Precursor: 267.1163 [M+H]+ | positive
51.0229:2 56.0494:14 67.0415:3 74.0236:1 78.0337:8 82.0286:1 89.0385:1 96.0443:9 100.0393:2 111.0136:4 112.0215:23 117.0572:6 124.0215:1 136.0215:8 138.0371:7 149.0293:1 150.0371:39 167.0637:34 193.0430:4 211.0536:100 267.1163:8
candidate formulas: C13H18N2O2S (+0.5 ppm), C12H20ClFO3 (+2.0 ppm), C8H19ClN6S (+3.7 ppm), C8H13F3N6O (-4.8 ppm); 10 CHNOPSFCl formulas within 5 ppm
formula: C13H18N2O2S
precursor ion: C13H19N2O2S+
groups: carbamate, thioether, pyridine
smiles: CC(C)(C)OC(=O)N1CC(Sc2ccccn2)C1
name: TERT-BUTYL 3-(PYRIDIN-2-YLTHIO)AZETIDINE-1-CARBOXYLATE
instrument: Orbitrap ID-X, MSn scans merged into one pseudo-MS2
collision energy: stepped or merged NCE 20/30/40/60
